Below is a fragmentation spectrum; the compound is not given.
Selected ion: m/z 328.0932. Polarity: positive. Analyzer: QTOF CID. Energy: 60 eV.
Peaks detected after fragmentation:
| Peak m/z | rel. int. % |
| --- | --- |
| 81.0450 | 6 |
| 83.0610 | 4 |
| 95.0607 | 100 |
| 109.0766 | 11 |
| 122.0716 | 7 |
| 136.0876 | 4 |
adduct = [M+H]+
formula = C14H15F2N3O2S
smiles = c1(F)ccc(F)c(S(=O)(=O)N(Cc2nccn2C)C2CC2)c1
